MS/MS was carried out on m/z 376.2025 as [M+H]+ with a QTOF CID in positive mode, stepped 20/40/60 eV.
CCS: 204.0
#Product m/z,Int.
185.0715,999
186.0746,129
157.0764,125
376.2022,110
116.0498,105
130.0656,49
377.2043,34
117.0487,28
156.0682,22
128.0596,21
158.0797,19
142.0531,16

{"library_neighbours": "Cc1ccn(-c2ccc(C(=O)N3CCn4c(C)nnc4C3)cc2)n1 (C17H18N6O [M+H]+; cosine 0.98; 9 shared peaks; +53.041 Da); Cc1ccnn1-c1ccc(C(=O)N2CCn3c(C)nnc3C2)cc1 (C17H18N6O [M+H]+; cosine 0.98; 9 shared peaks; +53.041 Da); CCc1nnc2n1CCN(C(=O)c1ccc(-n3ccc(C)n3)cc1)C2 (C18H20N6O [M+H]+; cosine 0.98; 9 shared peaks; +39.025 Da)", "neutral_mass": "375.1947", "formula": "C23H25N3O2", "rdbe": "13", "smiles": "Cc1ccc(OC2CCN(C(=O)c3ccc(-n4ccc(C)n4)cc3)CC2)cc1", "name": "1-[4-(3-methyl-1H-pyrazol-1-yl)benzoyl]-4-(4-methylphenoxy)piperidine"}
